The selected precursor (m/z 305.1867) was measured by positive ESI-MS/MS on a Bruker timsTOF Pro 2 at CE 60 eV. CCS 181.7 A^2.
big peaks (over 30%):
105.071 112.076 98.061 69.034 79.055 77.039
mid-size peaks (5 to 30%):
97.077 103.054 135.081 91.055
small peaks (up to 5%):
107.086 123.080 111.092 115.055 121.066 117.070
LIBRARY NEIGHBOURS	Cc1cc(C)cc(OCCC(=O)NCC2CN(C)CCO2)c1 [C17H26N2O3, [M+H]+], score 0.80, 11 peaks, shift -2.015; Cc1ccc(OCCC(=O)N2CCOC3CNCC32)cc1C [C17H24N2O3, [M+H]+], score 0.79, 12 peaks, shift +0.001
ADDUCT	[M+H]+
FORMULA	C17H24N2O3
DIAGNOSTIC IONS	77.039 = phenyl
NAME	N-[2-(cyclopropylformamido)ethyl]-3-(2,5-dimethylphenoxy)propanamide
SMILES	c1(C)ccc(C)cc1OCCC(=O)NCCNC(=O)C1CC1
